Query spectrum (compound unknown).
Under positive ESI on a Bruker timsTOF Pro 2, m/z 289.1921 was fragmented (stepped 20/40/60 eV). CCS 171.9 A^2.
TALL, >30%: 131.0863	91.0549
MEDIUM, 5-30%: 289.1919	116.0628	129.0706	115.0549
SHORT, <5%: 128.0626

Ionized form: [M+H]+. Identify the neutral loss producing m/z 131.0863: C7H14N2O2. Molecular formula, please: C17H24N2O2. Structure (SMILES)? CC(=Cc1ccccc1)CN1CCCC(O)(CC(N)=O)C1.
